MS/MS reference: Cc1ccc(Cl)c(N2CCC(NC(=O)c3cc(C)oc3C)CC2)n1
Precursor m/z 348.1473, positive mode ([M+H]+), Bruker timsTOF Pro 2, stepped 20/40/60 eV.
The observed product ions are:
mz,intensity,formula
81.0342,69,C5H5O+
123.0445,999,C7H7O2+
126.0112,60,C6H5ClN+
155.0376,500,C7H8ClN2+
181.0535,44,C9H10ClN2+
206.1183,38,C12H16NO2+
209.0847,200,C11H14ClN2+
348.1480,645,C18H23ClN3O2+
Collision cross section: 182.3
